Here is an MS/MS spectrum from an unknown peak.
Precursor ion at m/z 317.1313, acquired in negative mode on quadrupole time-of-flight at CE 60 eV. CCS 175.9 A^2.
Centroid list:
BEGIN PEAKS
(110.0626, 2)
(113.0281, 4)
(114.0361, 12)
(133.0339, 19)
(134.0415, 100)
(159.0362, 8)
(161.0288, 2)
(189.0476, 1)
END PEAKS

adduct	[M-H]-
formula	C17H19FN2O3
groups	ester, amide, benzene ring, indole, pyrrolidine, aryl fluoride
smiles	CCOC(=O)CC1CCCN1C(=O)c1c[nH]c2cc(F)ccc12
